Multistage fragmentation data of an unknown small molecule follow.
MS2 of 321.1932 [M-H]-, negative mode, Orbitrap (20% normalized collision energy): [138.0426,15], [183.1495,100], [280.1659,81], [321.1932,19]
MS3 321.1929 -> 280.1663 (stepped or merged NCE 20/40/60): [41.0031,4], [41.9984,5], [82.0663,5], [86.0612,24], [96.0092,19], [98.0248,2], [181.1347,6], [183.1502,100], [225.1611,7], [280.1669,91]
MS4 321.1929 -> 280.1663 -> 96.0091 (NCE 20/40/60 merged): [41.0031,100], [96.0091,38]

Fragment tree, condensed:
C16H25N4O3- -(C2H3N)-> C14H22N3O3-
- Which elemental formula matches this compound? C16H26N4O3
- Structure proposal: Cc1noc(C)c1NC(=O)N1CCCC(CNC(=O)C(C)C)C1
